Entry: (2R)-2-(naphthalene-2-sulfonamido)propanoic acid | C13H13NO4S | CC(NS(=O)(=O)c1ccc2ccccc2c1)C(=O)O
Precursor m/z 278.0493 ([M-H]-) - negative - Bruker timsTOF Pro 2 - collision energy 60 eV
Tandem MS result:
{142.0662, 100}
{143.0498, 29}
{127.0551, 22} = C10H7-
{115.0550, 22}
{78.9736, 10} = HNO2S-
{77.9657, 8} = NO2S-
{79.9810, 4} = H2NO2S-
{63.9635, 3} = O2S-
{140.0507, 2}
CCS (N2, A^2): 162.7
